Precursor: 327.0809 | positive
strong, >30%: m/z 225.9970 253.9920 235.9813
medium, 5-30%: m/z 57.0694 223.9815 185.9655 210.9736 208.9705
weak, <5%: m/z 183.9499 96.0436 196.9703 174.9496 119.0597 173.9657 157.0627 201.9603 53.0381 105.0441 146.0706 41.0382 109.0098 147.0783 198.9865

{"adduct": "[M+H]+", "neutral_mass": "326.0742", "formula": "C13H19BrN4O", "smiles": "CC(C)(C)NC(=O)C1CCN(c2ncc(Br)cn2)C1", "instrument": "Orbitrap ID-X", "collision_energy": "NCE 60%"}
